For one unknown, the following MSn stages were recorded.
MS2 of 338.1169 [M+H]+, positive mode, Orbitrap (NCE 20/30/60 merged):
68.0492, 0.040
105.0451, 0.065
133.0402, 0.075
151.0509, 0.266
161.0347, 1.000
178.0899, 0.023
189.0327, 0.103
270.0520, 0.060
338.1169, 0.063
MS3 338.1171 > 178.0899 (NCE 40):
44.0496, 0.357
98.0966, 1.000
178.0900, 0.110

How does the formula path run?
C15H20N3O4S+ -(C8H4N2O2)-> C7H16NO2S+
{"formula": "C15H19N3O4S", "smiles": "CS(=O)(=O)C1CCCN(C(=O)c2ccc3[nH]c(=O)[nH]c3c2)CC1"}
